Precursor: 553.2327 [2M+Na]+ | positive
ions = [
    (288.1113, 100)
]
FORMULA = C16H15N3O
PRECURSOR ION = C32H30N6NaO2+
FRAGMENTS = 288.1113 C16H15N3NaO+
INSTRUMENT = Bruker timsTOF Pro 2
COLLISION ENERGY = 40 eV
CCS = 229.6
